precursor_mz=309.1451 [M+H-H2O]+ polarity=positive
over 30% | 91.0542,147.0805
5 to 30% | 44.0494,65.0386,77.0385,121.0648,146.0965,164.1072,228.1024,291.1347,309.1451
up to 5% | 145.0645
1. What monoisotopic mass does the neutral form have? 326.1478
2. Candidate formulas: C15H28ClFO2S (+0.4 ppm), C15H22N2O6 (+1.8 ppm), C17H27O2PS (+4.4 ppm), C10H23ClN6O4 (+4.5 ppm); 23 CHNOPSFCl formulas within 5 ppm
3. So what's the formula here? C15H22N2O6
4. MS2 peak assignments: 164.1072 C10H14NO+, 147.0805 C10H11O+, 91.0542 C7H7+
5. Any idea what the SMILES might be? CC(NC(=O)C(N)CC(O)C(=O)O)C(O)C12CC1CC=CC2=O
6. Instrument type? Orbitrap ID-X, MSn scans merged into one pseudo-MS2
7. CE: stepped or merged NCE 20/30/40/60
